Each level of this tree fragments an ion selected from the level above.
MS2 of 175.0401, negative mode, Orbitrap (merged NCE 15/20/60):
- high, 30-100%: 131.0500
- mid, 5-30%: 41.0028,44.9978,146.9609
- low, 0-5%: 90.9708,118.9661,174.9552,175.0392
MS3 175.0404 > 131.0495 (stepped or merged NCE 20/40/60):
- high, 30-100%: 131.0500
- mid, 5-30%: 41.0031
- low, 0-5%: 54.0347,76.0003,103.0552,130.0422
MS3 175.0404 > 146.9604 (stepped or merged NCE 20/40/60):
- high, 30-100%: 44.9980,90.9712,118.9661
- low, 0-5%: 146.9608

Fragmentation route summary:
C10H7O3- -(CO2)-> C9H7O-
adduct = [M-H]-
formula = C10H8O3
smiles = Cc1cccc2cc(C(=O)O)oc12
